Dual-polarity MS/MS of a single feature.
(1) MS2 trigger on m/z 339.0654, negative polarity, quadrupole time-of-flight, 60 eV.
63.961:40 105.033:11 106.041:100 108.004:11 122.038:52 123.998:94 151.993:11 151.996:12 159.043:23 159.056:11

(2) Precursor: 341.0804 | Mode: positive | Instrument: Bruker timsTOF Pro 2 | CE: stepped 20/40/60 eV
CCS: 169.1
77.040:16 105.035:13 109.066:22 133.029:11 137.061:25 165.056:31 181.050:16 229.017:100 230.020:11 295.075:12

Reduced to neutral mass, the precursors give 340.0727 from 339.0654 as [M-H]-, 340.0731 from 341.0804 as [M+H]+.
{"formula": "C14H16N2O6S", "fragments": "from the [M+H]+ precursor, 229.017 C9H9O5S+, 165.056 C9H9O3+, 137.061 C8H9O2+, 109.066 C7H9O+, 77.040 C6H5+", "smiles": "CCc1oncc1NS(=O)(=O)c1ccc(OC)c(CC(=O)O)c1"}
